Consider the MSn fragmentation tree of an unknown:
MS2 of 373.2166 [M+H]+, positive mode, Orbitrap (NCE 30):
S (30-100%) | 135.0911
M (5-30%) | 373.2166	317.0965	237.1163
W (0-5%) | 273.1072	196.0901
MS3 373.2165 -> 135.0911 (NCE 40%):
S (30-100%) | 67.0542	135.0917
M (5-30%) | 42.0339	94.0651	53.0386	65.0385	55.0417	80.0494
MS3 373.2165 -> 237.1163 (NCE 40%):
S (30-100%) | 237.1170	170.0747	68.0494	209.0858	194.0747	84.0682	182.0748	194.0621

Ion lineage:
C19H29N6S+ -(C11H18N4S)-> C8H11N2+
C19H29N6S+ -(C8H12N2)-> C11H17N4S+
Formula: C19H28N6S
Smiles: C1CN(c2nc(SC)nc(C)c2C)CCN1Cc1c2c(nn1C)CCC2
